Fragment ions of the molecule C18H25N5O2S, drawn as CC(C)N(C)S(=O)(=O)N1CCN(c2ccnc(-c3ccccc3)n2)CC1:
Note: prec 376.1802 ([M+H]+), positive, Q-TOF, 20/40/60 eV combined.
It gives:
155.0615 [2.3]; 156.0690 [17.3]; 172.0887 [2.4]; 184.0882 [8.5]; 185.0958 [22.4]; 198.1035 [15.1]; 212.1190 [10.3]; 239.1301 [7.6]; 240.1366 [3.8]; 241.1454 [6.4]; 376.1822 [100.0]
Collision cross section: 191.1
